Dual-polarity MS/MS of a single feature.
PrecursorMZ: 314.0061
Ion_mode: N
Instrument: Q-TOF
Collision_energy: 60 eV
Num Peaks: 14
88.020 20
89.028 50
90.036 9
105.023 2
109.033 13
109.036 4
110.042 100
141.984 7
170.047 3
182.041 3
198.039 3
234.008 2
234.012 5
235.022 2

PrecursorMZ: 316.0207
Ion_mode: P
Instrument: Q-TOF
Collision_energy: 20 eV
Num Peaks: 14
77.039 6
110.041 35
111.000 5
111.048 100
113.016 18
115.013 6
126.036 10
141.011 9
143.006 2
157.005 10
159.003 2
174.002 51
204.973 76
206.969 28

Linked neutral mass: 315.0134 from 314.0061 as [M-H]-; 315.0134 from 316.0207 as [M+H]+
- Provide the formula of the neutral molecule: C13H11ClFNO3S
- Propose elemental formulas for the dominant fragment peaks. from the [M+H]+ precursor, 204.973 C7H6ClO3S+; 174.002 C6H5FNO2S+; 141.011 C7H6ClO+; 113.016 C6H6Cl+; 110.041 C6H5FN+
- Translate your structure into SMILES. COc1ccc(Cl)cc1S(=O)(=O)Nc1ccccc1F
